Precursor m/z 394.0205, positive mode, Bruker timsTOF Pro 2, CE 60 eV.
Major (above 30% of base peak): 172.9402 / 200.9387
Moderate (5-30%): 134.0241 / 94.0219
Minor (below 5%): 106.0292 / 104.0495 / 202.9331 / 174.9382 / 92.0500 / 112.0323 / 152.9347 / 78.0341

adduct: [M+H]+
formula: C16H13BrFN3O3
smiles: NC(=O)c1ncoc1C1C2CC1N(C(=O)c1cc(F)ccc1Br)C2
